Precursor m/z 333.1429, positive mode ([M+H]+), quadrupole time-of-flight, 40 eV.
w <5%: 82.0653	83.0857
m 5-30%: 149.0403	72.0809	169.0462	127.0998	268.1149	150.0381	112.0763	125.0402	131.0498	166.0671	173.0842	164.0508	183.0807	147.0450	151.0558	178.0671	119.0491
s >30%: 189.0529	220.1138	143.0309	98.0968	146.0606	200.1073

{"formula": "C15H19F3N2O3", "smiles": "CC(Oc1ccccc1C(F)(F)F)C(=O)NCC(C)(C)C(N)=O"}
